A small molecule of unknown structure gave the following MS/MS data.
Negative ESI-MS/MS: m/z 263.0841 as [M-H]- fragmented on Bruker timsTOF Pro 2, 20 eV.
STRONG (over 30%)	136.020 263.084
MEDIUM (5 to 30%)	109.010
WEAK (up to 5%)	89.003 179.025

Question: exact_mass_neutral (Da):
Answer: 264.0910
Question: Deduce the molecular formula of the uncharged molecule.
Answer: C13H13FN2O3
Question: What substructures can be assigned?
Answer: phenol, benzene ring, aryl fluoride
Question: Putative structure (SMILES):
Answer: O=c1c2c(F)ccc(O)c2cnn1C1CCOCC1
Question: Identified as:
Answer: 8-fluoro-5-hydroxy-2-(oxan-4-yl)-1,2-dihydrophthalazin-1-one
